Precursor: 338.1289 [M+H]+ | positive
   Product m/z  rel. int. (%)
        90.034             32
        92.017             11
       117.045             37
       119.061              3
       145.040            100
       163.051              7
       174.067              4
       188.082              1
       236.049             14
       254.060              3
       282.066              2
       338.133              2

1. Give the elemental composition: C14H19N5O3S
2. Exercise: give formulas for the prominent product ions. 92.017 C2H6NOS+, 90.034 C6H4N+
3. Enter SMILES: CC(C)(C)S(=O)(=O)CCNC(=O)c1cccc(-n2cnnn2)c1
4. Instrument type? Bruker timsTOF Pro 2
5. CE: stepped 20/40/60 eV
6. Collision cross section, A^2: 182.7
